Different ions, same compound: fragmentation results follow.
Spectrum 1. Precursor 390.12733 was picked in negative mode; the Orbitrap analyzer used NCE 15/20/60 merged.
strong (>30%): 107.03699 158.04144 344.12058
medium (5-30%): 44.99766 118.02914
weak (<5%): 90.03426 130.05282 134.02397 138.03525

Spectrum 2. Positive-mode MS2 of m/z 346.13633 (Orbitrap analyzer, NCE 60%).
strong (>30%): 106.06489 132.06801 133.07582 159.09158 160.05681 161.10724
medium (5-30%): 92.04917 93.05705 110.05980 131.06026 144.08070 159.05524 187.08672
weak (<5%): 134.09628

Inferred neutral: 345.1291 from 390.12733 as [M+HCOO]-, 345.1291 from 346.13633 as [M+H]+
FORMULA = C18H17F2N3O2
FRAGMENTS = from the [M+HCOO]- precursor, 344.12058 C18H16F2N3O2-, 118.02914 C7H4NO-, 107.03699 C6H5NO-
SMILES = O(c1ccc(NC(=O)Nc2cn(CC)c3ccccc23)cc1)C(F)F
